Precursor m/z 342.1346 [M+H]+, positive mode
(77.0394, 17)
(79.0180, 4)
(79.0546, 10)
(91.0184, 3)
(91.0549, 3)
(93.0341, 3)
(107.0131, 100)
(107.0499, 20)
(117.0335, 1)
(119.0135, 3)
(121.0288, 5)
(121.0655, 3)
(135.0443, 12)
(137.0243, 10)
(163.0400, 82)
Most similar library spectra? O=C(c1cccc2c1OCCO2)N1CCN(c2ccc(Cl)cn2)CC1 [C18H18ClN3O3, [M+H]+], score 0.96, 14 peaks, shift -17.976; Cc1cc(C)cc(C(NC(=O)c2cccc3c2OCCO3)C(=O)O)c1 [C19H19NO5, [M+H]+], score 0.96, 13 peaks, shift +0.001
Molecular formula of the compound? C19H19NO5
Write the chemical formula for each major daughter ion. 163.0400 C9H7O3+; 135.0443 C8H7O2+; 107.0499 C7H7O+; 107.0131 C6H3O2+; 77.0394 C6H5+
Annotated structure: c1ccc(C(C(=O)OC)N(C)C(=O)c2cccc3c2OCCO3)cc1
Which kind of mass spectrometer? Bruker timsTOF Pro 2
Which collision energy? 60 eV
